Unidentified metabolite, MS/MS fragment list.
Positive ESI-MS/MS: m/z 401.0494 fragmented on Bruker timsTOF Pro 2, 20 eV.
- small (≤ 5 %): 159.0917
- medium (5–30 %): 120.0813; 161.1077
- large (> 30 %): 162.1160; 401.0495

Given [M+H]+, one obtains M = 401.0494 - 1.0073 = 400.0421 Da.
Of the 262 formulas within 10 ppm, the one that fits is C17H18Cl2N2O3S (+1.5 ppm, RDBE 9).
What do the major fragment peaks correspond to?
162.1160 C10H14N2+, loss of C7H5Cl2O3S
161.1077 C10H13N2+, loss of C7H6Cl2O3S
120.0813 C8H10N+, loss of C9H9Cl2NO3S
The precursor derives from 1-(3,4-dichloro-2-methoxybenzenesulfonyl)-4-phenylpiperazine (C17H18Cl2N2O3S), SMILES COc1c(S(=O)(=O)N2CCN(c3ccccc3)CC2)ccc(Cl)c1Cl.
